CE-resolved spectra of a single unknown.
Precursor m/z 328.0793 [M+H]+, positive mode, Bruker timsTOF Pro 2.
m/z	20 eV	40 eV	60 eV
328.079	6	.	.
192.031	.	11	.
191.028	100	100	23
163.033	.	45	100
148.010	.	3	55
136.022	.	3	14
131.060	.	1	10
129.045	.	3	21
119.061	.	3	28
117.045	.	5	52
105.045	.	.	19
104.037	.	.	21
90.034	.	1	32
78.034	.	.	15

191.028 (C9H7N2OS+) dominates at low energy and 163.033 (C8H7N2S+) at high energy.
Fragments	191.028 C9H7N2OS+, 163.033 C8H7N2S+, 148.010 C7H4N2S+, 129.045 C8H5N2+, 119.061 C7H7N2+, 117.045 C7H5N2+
Formula	C13H17N3O3S2
Smiles	CCS(=O)(=O)CCNC(=O)c1nc(SC)n2ccccc12
